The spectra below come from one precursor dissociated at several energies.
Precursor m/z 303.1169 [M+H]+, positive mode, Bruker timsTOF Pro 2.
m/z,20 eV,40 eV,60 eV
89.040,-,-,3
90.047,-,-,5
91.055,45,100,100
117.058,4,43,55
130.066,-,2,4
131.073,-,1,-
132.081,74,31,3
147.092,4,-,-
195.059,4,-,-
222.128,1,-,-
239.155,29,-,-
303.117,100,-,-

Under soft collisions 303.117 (C16H19N2O2S+) leads; under hard collisions 91.055 (C7H7+) leads.
Question: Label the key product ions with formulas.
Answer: 132.081 C9H10N+; 117.058 C8H7N+; 91.055 C7H7+
Question: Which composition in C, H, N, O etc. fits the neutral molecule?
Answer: C16H18N2O2S
Question: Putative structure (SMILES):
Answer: O=S(=O)(Cc1ccccc1)NCC1(c2ccccn2)CC1
Question: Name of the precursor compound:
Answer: 1-phenyl-N-{[1-(pyridin-2-yl)cyclopropyl]methyl}methanesulfonamide
